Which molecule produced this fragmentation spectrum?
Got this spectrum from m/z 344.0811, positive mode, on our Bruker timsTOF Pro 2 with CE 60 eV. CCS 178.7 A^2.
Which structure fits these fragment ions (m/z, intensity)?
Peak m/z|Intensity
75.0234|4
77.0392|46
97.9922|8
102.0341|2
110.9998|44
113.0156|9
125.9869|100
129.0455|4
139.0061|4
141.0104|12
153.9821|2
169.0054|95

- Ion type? [M+H]+
- Which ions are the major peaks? 169.0054 C8H6ClO2+, 141.0104 C7H6ClO+, 113.0156 C6H6Cl+, 110.9998 C6H4Cl+, 77.0392 C6H5+
- What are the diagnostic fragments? 77.0392 = phenyl
- Formula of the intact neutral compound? C17H14ClN3O3
- Any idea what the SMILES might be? COc1ccc(C(=O)OCc2nc(N)c3ccccc3n2)c(Cl)c1
